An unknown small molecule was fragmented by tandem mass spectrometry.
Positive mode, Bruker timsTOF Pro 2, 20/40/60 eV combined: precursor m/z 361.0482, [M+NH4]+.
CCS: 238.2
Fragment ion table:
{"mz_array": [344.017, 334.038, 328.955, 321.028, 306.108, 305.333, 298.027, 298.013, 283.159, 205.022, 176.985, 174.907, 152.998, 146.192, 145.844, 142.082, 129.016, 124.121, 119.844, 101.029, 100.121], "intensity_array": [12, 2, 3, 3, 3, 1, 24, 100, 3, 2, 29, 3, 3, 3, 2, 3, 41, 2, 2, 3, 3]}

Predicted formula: C11H9F4NO5S. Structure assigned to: (2S)-1-[2-fluoro-6-(trifluoromethoxy)benzenesulfonyl]azetidine-2-carboxylic acid. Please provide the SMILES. O=C(O)C1CCN1S(=O)(=O)c1c(F)cccc1OC(F)(F)F.
